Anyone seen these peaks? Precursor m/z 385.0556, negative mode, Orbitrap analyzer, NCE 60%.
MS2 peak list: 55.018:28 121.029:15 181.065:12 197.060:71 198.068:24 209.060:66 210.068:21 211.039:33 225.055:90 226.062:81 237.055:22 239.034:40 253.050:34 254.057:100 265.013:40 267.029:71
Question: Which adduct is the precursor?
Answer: [M-H]-
Question: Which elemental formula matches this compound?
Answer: C19H14O9
Question: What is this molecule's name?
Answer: Stictic acid
Question: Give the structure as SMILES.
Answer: COc1cc(C)c2c(c1C=O)Oc1c(c(C)c(O)c3c1C(O)OC3=O)OC2=O
Question: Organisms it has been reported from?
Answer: Lobaria pulmonaria, Stereocaulon alpinum, Ramalina siliquosa, Lobaria scrobiculata and others
